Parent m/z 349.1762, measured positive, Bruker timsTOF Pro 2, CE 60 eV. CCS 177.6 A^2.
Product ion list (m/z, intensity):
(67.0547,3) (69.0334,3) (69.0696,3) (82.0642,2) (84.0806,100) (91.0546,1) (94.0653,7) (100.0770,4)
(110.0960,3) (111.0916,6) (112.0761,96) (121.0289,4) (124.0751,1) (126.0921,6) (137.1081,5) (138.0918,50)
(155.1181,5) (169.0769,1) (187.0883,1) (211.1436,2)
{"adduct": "[M+H]+", "fragments": "138.0918 C8H12NO+; 112.0761 C6H10NO+; 111.0916 C6H11N2+; 94.0653 C6H8N+; 84.0806 C5H10N+", "diagnostic_ions": "84.0806 = tetrahydropyridinium (piperidine type)", "formula": "C18H24N2O5", "rdbe": "8", "smiles": "c1cc(OCCNC(=O)C2CCCN(C(=O)CC)C2)ccc1C(=O)O"}
